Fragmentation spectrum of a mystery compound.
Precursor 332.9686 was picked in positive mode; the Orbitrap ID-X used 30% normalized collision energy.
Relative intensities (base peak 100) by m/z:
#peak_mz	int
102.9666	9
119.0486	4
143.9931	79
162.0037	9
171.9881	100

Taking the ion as [M+H]+, the neutral mass is 332.9686 - 1.0073 = 331.9613 Da.
45 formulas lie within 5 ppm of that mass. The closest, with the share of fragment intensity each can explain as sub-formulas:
C12H10Cl2N2OS2 +0.5 ppm, 100%
C7H7ClF2N4O3S2 -0.9 ppm, 100%
C11H10ClN2O2PS2 +1.0 ppm, 100%
C10H6ClFN4O2S2 +2.6 ppm, 100%
Fragment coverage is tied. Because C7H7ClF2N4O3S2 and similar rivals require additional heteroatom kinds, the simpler C12H10Cl2N2OS2 is chosen (+0.5 ppm; RDBE 8).
Key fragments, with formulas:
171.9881 C6H6NOS2+, loss of C6H5Cl2N
143.9931 C5H6NS2+, loss of C7H5Cl2NO
Best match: Cc1csc(SCC(=O)Nc2c(Cl)cccc2Cl)n1 [C12H10Cl2N2OS2]
